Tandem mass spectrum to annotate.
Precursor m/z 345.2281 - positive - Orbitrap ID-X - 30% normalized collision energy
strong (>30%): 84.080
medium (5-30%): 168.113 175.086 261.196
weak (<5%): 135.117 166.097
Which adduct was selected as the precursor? [M+H]+. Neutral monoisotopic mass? 344.2212. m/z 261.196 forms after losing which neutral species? C3H4N2O. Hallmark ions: 84.080 = tetrahydropyridinium (piperidine type). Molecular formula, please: C19H28N4O2. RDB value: 8. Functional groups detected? urea, piperidine. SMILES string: Cc1noc(C2CCCCN2C(=O)NC2CC3CC2C2CCCC32)n1.
